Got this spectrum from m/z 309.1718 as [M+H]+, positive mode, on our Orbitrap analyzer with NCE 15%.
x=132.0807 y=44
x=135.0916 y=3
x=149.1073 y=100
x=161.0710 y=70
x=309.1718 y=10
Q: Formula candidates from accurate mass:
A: C10H22ClFN8 (+1.7 ppm), C18H20N4O (+2.6 ppm), C14H28O5S (-4.0 ppm), C10H24N6O3S (+4.8 ppm), C12H22F2N4O3 (-4.8 ppm); 14 CHNOPSFCl formulas within 5 ppm
Q: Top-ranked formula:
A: C18H20N4O
Q: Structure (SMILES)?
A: C1Cc2ccc(NC(=O)NC(c3ccccn3)C3CC3)nc2C1
